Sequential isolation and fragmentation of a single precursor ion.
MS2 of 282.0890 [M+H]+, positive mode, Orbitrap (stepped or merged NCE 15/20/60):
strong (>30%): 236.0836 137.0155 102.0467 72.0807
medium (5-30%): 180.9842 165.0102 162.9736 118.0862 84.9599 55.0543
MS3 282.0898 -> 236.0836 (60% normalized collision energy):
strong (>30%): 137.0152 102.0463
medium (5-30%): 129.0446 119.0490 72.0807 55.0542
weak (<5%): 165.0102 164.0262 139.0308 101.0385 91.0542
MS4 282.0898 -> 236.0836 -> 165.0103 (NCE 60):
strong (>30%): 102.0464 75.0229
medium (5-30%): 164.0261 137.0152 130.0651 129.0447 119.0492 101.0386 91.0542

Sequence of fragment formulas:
C14H17ClNO3+ -(CH2O2)-> C13H15ClNO+ -(C4H9N)-> C9H6ClO+
FORMULA	C14H16ClNO3
SMILES	CC(C)C(NC(=O)C1Cc2ccc(Cl)cc21)C(=O)O
